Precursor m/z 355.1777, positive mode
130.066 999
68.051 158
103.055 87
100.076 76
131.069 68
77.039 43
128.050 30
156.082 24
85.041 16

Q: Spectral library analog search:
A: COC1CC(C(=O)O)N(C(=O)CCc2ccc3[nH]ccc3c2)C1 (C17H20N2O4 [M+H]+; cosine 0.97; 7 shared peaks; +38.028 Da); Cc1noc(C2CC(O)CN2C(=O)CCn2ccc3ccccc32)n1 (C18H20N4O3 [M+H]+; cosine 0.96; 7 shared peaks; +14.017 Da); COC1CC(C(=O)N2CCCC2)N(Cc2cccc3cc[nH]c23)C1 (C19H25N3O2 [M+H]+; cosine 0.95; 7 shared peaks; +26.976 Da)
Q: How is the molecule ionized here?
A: [M+H]+
Q: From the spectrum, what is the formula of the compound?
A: C19H22N4O3
Q: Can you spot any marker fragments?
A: 77.039 = phenyl
Q: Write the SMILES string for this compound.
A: COC1CC(c2nnc(C)o2)N(C(=O)CCn2ccc3ccccc32)C1
Q: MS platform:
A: Bruker timsTOF Pro 2
Q: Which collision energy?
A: 60 eV
